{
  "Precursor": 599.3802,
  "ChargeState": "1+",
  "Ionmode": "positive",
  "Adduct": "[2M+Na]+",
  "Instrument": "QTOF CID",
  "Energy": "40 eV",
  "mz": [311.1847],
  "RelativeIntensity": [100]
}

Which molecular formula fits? C16H24N4O.
